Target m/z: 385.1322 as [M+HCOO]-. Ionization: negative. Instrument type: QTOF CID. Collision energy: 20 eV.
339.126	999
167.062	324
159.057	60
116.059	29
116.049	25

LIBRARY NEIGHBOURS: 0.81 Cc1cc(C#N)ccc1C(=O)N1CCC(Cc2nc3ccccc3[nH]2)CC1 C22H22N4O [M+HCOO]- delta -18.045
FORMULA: C18H17FN4O2
PRECURSOR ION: C19H18FN4O4-
GROUPS: amide, aniline nitrogen, benzene ring, aryl fluoride
SMILES: CC(=O)Nc1ccc(F)c(NCc2nnc(Cc3ccccc3)o2)c1
